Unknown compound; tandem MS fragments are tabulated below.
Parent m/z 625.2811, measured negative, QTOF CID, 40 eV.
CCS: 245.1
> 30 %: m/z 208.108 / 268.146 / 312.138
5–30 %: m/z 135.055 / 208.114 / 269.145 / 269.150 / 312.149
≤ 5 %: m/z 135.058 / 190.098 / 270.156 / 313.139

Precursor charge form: [2M-H]-. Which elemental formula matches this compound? C14H20FN3O4. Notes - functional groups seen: carboxylic acid; carbamate; piperidine; pyrazole. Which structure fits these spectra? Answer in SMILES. Cn1nc(C2CCCN(C(=O)OCCCF)C2)cc1C(=O)O.
